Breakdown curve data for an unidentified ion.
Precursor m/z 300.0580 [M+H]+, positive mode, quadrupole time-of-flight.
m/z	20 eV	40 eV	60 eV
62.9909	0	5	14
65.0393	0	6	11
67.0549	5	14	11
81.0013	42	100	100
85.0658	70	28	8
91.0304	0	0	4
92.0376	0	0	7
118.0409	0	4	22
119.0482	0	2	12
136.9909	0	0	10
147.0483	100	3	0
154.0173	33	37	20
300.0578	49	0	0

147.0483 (C6H11O2S+) dominates at low energy and 81.0013 (CH5O2S+) at high energy.
1. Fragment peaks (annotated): 154.0173 C6H5ClN3+; 147.0483 C6H11O2S+; 118.0409 C6H4N3+; 81.0013 CH5O2S+; 67.0549 C5H7+; 65.0393 C5H5+; 62.9909 CH3OS+
2. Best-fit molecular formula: C12H14ClN3O2S
3. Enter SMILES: CC(Nc1ncc(C#N)cc1Cl)C1(S(C)(=O)=O)CC1
